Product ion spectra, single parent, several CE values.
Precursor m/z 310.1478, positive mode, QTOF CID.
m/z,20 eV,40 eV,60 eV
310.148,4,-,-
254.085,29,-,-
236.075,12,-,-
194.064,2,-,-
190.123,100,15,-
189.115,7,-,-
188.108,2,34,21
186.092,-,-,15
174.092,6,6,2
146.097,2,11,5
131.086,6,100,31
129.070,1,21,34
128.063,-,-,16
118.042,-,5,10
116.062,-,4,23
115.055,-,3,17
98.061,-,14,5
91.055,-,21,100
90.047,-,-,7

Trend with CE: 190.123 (C12H16NO+) dominant early, 91.055 (C7H7+) dominant late.
Question: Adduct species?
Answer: [M+H]+
Question: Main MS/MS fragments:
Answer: 254.085 C12H16NO3S+, 236.075 C12H14NO2S+, 190.123 C12H16NO+, 188.108 C12H14NO+, 186.092 C12H12NO+, 146.097 C10H12N+, 131.086 C10H11+, 129.070 C10H9+
Question: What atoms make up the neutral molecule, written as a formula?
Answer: C16H23NO3S
Question: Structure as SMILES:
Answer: CC(C)(C)S(=O)(=O)CC(=O)N1CCCC1c1ccccc1
